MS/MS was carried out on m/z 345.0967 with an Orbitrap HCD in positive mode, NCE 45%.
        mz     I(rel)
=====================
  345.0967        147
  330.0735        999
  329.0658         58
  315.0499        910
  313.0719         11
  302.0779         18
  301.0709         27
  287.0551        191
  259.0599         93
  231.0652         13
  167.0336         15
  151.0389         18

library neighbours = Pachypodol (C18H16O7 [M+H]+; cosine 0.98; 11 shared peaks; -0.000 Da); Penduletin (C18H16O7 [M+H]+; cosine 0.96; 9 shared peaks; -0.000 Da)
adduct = [M+H]+
candidate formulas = C18H16O7 (-0.5 ppm), C14H21ClN4S2 (-0.6 ppm), C17H14F2N4S (-3.8 ppm), C11H13F5N4O3 (-3.9 ppm), C19H12N4O3 (-4.4 ppm); 50 CHNOPSFCl formulas within 5 ppm
formula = C18H16O7
class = Flavonoids
np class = Shikimates and Phenylpropanoids / Flavonoids / Flavonols
name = Ayanin
smiles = COc1cc(O)c2c(=O)c(OC)c(-c3ccc(OC)c(O)c3)oc2c1
reported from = Melicope semecarpifolia, Kaempferia parviflora and others
